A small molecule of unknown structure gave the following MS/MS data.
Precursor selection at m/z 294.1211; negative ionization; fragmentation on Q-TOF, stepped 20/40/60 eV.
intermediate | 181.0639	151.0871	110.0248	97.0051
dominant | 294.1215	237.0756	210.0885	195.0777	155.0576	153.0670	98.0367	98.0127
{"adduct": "[M-H]-", "formula": "C12H17N5O4", "smiles": "CC(C)N1C(=O)CC(NC(=O)Cn2ncn(C)c2=O)C1=O"}
